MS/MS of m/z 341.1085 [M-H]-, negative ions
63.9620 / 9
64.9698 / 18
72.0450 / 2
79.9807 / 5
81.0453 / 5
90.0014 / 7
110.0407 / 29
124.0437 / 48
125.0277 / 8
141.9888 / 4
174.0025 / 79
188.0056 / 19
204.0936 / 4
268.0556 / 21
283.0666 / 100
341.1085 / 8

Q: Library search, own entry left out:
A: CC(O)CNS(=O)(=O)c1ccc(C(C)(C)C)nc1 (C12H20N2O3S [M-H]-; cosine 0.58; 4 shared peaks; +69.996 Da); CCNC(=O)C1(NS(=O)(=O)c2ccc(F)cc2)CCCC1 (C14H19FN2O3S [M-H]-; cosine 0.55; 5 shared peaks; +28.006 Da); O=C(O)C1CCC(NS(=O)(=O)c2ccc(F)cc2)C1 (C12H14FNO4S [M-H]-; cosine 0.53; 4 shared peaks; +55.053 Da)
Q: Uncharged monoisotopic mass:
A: 342.1162
Q: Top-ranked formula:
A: C14H19FN4O3S
Q: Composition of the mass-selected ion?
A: C14H18FN4O3S-
Q: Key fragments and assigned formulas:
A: 283.0666 C11H12FN4O2S-; 268.0556 C11H11FN3O2S-; 188.0056 C6H5FN2O2S-; 124.0437 C3H10NO2S-; 110.0407 C6H5FN-; 90.0014 C2H4NOS-; 64.9698 HO2S-; 63.9620 O2S-
Q: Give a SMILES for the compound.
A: C(Nc1ccc(F)cc1S(=O)(=O)NC(C)CO)c1ccn(C)n1
Q: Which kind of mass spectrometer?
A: Orbitrap ID-X
Q: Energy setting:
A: NCE 45
